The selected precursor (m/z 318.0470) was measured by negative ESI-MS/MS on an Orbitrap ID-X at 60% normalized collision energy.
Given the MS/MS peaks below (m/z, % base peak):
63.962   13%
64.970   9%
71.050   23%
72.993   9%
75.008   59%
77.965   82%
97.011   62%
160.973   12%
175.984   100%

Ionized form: [M-H]-. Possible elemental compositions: C13H7F6N3 (-0.4 ppm), C13H10FN5O2S (+1.1 ppm), C9H13ClF3N3O4 (-1.2 ppm), C12H17NO5S2 (-1.7 ppm), C11H15FN3O3PS (-4.1 ppm); 33 CHNOPSFCl formulas within 5 ppm. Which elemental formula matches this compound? C12H17NO5S2. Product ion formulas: 175.984 C5H6NO2S2-; 97.011 C5H5S-; 77.965 NO2S-; 75.008 C2H3O3-; 72.993 C2HO3-; 71.050 C4H7O-; 64.970 HO2S-; 63.962 O2S-. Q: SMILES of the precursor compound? C(OC1CCN(S(=O)(=O)c2sccc2C)CC1)C(=O)O.
